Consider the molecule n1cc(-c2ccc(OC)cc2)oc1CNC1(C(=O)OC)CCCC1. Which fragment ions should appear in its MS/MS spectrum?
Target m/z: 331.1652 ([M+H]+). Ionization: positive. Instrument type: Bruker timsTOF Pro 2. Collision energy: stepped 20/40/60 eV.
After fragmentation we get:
188.0715 100
135.0452 13
133.0658 93
118.0424 7
103.0551 4
90.0475 3
79.0558 2
77.0401 3
Ion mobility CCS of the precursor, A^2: 184.0
